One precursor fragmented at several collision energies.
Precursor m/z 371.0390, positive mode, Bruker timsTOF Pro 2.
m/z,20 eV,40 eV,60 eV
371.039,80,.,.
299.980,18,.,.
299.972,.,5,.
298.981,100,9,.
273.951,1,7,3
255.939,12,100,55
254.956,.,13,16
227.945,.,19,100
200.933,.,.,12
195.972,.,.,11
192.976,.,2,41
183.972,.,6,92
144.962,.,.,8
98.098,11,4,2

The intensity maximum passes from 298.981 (C12H9Cl2N2OS+) at low energy to 227.945 (C9H4Cl2NS+) at high energy.
{"adduct": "[M+H]+", "fragments": "298.981 C12H9Cl2N2OS+, 255.939 C10H4Cl2NOS+, 254.956 C10H5Cl2N2S+, 227.945 C9H4Cl2NS+, 192.976 C9H4ClNS+, 98.098 C6H12N+", "formula": "C16H16Cl2N2O2S", "smiles": "c1sc(-c2ccc(Cl)c(Cl)c2)nc1C(=O)N1CCOC(C)(C)C1"}
